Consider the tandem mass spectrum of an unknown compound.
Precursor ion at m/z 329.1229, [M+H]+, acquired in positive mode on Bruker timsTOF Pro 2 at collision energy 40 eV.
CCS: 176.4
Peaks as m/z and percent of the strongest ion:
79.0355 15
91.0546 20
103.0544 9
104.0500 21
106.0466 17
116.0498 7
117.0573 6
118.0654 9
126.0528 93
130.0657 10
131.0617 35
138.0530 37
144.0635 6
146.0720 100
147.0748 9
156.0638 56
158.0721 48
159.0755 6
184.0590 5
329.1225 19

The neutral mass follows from [M+H]+ as 329.1229 - 1.0073 = 328.1156 Da.
Accurate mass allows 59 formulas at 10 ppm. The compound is C14H15F3N4O2 (+2.8 ppm, 8 rings plus double bonds).
Major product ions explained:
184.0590 C6H9F3NO2+, loss of C8H7N3
156.0638 C5H9F3NO+, loss of C9H7N3O
144.0635 C4H9F3NO+, loss of C10H7N3O
138.0530 C5H7F3N+, loss of C9H9N3O2
126.0528 C4H7F3N+, loss of C10H9N3O2
106.0466 C4H6F2N+, loss of C10H10FN3O2
79.0355 C3H5F2+, loss of C11H11FN4O2
Structural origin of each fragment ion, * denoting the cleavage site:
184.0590 *CC(=O)NCC(C)(O)C(F)(F)F
156.0638 *C(=O)NCC(*)(C)C(F)(F)F
144.0635 *NCC(C)(O)C(F)(F)F
126.0528 *NCC(*)(C)C(F)(F)F
Top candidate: 2-(4-phenyl-1H-1,2,3-triazol-1-yl)-N-(3,3,3-trifluoro-2-hydroxy-2-methylpropyl)acetamide, C14H15F3N4O2, SMILES CC(O)(CNC(=O)Cn1cc(-c2ccccc2)nn1)C(F)(F)F
